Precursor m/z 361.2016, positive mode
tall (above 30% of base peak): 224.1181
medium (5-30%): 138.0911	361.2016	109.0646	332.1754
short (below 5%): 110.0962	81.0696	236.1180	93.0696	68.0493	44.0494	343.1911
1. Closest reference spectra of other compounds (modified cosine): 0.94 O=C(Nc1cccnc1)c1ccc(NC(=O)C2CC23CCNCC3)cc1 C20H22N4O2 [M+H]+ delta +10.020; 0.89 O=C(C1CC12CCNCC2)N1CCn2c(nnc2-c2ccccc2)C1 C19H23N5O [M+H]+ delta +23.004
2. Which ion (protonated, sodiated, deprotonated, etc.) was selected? [M+H]+
3. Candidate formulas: C12H30FN4O5P (+1.5 ppm), C22H24N4O (-1.9 ppm), C16H29ClN4O3 (+4.2 ppm); 25 CHNOPSFCl formulas within 5 ppm
4. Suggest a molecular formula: C22H24N4O
5. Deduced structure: Cc1cccn2cc(-c3ccc(NC(=O)C4CC45CCNCC5)cc3)nc12
6. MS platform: Orbitrap ID-X
7. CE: NCE 30
